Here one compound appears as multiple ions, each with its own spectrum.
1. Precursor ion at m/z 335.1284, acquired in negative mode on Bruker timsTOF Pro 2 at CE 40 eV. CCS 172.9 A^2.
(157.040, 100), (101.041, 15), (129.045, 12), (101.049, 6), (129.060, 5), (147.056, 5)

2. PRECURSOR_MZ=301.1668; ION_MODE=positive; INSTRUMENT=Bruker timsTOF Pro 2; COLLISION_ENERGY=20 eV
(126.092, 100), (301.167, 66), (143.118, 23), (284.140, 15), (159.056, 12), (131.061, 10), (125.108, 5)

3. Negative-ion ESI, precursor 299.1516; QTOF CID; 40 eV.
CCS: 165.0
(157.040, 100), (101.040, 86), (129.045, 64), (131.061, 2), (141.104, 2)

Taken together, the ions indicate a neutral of 300.1590 from 335.1284 as [M+Cl]-, 300.1595 from 301.1668 as [M+H]+, 300.1589 from 299.1516 as [M-H]-.
Anyone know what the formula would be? C16H20N4O2. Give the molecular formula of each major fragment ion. from the [M-H]- precursor, 157.040 C9H5N2O-, 129.045 C8H5N2-. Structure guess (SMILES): NC(=O)CC1CCCN(C(=O)Cc2n[nH]c3ccccc23)C1.
